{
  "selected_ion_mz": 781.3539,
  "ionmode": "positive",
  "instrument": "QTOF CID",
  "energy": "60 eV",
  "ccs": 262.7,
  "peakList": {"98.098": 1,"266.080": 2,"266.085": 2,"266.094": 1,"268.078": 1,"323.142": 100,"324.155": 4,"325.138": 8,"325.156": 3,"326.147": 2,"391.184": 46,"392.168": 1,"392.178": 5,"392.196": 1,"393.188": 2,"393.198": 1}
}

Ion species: [2M+H]+
What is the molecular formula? C19H26N4O3S
Formula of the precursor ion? C38H53N8O6S2+
RDB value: 9
Functional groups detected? amide; sulfonamide; benzene ring; imidazole
SMILES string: O=C(NCCCn1ccnc1)c1cccc(S(=O)(=O)N2CCCCCC2)c1
What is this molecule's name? 3-(azepane-1-sulfonyl)-N-[3-(1H-imidazol-1-yl)propyl]benzamide
